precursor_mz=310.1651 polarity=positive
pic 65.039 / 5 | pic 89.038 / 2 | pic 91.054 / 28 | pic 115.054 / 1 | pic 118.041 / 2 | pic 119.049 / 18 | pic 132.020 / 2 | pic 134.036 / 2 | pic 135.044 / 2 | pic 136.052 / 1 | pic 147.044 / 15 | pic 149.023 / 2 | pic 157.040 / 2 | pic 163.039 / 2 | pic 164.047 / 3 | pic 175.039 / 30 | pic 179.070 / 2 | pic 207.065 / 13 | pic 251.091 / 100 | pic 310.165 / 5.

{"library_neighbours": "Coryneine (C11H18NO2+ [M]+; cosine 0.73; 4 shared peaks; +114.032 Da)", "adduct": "[M]+", "formula": "C16H24NO5+", "neutral_losses": "C3H9N (trimethylamine) to 251.091", "np_class": "Shikimates and Phenylpropanoids; Phenylpropanoids (C6-C3)", "groups": "ester; phenol; methoxy; quaternary ammonium; benzene ring", "name": "sinapine iodide", "smiles": "COc1cc(C=CC(=O)OCC[N+](C)(C)C)cc(OC)c1O", "main_family": "Brassicaceae", "instrument": "Orbitrap ID-X, MSn scans merged into one pseudo-MS2", "collision_energy": "merged NCE 20/30/40/60"}
